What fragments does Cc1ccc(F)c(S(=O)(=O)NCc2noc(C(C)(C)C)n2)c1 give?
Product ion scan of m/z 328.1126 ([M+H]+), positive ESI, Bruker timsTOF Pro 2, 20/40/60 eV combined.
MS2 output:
83.0295:24 89.0391:3 109.0451:100 125.0407:4 137.0512:14 173.0073:100 202.0339:69 328.1134:42
CCS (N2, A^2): 173.0
